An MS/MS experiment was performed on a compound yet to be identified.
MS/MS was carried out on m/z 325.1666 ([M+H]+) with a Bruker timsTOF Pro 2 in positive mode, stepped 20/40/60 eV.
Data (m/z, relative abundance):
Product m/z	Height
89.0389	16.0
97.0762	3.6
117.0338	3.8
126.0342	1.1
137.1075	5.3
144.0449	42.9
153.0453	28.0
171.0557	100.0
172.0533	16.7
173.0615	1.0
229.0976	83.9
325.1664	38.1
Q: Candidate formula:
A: C18H20N4O2
Q: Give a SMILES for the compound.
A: Cc1cc(C)n(CC(C)NC(=O)c2cc3ccccc3c(=O)[nH]2)n1
